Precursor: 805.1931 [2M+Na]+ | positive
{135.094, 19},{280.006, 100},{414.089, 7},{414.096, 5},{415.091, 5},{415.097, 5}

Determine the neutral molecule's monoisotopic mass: 391.1011. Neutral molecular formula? C18H16ClF2N5O. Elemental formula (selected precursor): C36H32Cl2F4N10NaO2+. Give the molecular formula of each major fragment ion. 280.006 C10H6ClF2N3NaO+. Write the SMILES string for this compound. c12c(cnn1C)C(Nc1cnn(-c3ccc(F)cc3F)c(=O)c1Cl)CCC2. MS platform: Bruker timsTOF Pro 2. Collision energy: 60 eV. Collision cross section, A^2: 283.4.
